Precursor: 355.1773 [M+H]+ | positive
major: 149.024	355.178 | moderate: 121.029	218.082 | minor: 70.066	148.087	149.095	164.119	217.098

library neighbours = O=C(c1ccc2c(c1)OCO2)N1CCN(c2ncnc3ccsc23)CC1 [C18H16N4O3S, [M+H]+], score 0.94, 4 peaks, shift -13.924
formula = C19H22N4O3
fragments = 218.082 C12H12NO3+; 164.119 C9H14N3+; 149.024 C8H5O3+; 121.029 C7H5O2+
rdbe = 11
groups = amide, benzene ring, piperazine, pyrimidine
smiles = CC(C)c1cc(N2CCN(C(=O)c3ccc4c(c3)OCO4)CC2)ncn1
instrument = Bruker timsTOF Pro 2
collision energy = 20/40/60 eV combined
ccs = 191.2
